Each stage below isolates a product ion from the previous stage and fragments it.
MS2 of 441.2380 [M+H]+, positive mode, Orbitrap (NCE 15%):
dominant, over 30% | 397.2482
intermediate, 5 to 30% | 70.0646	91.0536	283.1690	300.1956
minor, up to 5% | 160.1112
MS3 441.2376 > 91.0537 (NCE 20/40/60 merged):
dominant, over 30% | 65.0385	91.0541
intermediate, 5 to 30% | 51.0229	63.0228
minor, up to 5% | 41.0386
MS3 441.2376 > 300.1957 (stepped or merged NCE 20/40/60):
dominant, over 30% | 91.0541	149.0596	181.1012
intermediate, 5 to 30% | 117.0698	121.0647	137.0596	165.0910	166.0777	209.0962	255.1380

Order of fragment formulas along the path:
C25H33N2O5+ -(C18H26N2O5)-> C7H7+
FORMULA	C25H32N2O5
NAME	BENZYL 2-{[2-(3,4-DIETHOXYPHENYL)ETHYL]CARBAMOYL}PYRROLIDINE-1-CARBOXYLATE
SMILES	c1cccc(COC(=O)N2CCCC2C(=O)NCCc2ccc(OCC)c(OCC)c2)c1
